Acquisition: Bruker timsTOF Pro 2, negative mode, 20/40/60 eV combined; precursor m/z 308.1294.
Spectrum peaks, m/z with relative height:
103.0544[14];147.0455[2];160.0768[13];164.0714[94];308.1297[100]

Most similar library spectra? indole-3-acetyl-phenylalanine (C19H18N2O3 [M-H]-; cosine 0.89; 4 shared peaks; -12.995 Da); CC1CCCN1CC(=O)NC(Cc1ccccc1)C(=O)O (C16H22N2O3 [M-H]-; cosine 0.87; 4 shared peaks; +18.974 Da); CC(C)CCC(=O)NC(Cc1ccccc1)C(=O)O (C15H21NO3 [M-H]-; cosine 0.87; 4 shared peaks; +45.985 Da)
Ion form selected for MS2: [M-H]-
Anyone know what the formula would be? C19H19NO3
Major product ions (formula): 164.0714 C9H10NO2-; 160.0768 C10H10NO-; 103.0544 C8H7-
Can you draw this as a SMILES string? O=C(O)CC(NC(=O)C1CCc2ccccc21)c1ccccc1
